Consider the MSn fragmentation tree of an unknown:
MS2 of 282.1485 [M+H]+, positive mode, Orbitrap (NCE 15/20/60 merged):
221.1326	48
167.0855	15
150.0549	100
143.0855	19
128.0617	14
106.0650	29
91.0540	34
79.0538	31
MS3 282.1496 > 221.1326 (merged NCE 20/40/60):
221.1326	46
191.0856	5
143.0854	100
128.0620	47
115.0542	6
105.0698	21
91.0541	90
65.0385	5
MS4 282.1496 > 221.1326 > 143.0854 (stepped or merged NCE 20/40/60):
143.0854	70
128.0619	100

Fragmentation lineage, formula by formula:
C18H20NO2+ -(CH3NO2)-> C17H17+ -(C6H6)-> C11H11+
- Which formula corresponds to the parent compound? C18H19NO2
- Candidate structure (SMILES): C(C)(C)C1NC(=O)OC1(c1ccccc1)c1ccccc1
